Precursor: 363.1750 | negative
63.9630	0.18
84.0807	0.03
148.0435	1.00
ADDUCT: [M-H]-
FORMULA: C19H28N2O3S
PRECURSOR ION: C19H27N2O3S-
SMILES: O=C(NCc1ccc(C2CCCCC2)cc1)N1CCCS(=O)(=O)CC1
NAME: N-[(4-cyclohexylphenyl)methyl]-1,1-dioxo-1lambda6,4-thiazepane-4-carboxamide
INSTRUMENT: Bruker timsTOF Pro 2
COLLISION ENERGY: 40 eV
CCS: 197.6
